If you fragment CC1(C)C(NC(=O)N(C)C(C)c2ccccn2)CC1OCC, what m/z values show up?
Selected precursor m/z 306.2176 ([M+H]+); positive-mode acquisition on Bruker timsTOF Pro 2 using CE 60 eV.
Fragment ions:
77.0384:3 78.0341:25 79.0546:3 80.0498:9 106.0653:100
CCS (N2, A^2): 180.0
